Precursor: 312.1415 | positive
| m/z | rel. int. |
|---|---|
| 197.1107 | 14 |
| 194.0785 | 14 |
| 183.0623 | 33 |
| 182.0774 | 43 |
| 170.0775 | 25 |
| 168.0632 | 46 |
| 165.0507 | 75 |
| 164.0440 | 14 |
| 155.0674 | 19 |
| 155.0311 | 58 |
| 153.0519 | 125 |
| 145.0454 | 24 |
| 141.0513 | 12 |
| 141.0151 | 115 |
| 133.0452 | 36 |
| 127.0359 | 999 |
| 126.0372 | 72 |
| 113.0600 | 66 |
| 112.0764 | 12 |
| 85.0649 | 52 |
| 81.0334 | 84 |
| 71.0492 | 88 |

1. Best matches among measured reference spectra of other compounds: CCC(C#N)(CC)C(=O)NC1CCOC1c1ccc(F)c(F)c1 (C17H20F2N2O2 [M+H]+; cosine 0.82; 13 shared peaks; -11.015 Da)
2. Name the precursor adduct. [M+H]+
3. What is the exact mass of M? 311.1333
4. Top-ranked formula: C16H19F2NO3
5. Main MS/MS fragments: 153.0519 C9H7F2+, 141.0151 C7H3F2O+, 127.0359 C7H5F2+, 81.0334 C5H5O+, 71.0492 C4H7O+
6. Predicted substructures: ester; methoxy; secondary amine; benzene ring; aryl fluoride
7. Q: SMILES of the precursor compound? COC(=O)C(NC1CCOC1c1ccc(F)c(F)c1)C1CC1
8. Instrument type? Bruker timsTOF Pro 2
9. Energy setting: 40 eV
10. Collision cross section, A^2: 170.3
